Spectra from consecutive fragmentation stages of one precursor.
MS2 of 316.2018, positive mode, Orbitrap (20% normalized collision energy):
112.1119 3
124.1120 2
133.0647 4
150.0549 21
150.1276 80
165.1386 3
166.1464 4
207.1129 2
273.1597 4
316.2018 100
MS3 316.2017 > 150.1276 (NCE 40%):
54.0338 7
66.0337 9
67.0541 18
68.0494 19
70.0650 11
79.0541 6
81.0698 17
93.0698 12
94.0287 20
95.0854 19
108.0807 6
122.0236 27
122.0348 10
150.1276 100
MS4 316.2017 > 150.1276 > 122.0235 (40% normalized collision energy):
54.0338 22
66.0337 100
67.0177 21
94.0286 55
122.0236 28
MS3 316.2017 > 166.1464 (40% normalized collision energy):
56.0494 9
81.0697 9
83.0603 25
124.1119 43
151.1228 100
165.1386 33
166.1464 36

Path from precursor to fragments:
C18H26N3O2+ -(C8H10N2O2)-> C10H16N+
C18H26N3O2+ -(C8H8NO2)-> C10H18N2+
Ion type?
[M+H]+
Neutral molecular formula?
C18H25N3O2
SMILES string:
CCOc1ccc(C(=O)N2CC(N3CC4CCCC4C3)C2)cn1
